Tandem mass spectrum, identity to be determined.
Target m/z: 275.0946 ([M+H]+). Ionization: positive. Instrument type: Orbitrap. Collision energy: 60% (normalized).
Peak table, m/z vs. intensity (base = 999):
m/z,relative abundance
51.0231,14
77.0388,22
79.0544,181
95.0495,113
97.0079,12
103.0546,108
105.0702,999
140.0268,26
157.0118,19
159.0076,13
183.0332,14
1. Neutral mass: 274.0873
2. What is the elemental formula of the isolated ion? C15H16ClN2O+
3. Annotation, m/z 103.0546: C8H7+
4. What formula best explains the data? C15H15ClN2O
5. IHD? 9
6. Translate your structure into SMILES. Cc1ccccc1CNc1cc(C(N)=O)ccc1Cl
